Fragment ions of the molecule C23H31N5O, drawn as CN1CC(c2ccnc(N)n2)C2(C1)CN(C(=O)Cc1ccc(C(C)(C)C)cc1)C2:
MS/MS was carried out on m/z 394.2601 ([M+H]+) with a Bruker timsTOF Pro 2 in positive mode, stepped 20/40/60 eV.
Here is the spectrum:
[(129.0452;6); (132.0937;3); (133.0763;5); (134.0722;4); (143.0608;4); (146.0718;40); (147.1174;10); (148.0866;7); (159.0796;3); (160.0873;39); (163.0984;3); (172.0873;4); (337.2030;7); (351.2186;6); (394.2609;100)]
CCS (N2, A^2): 202.4
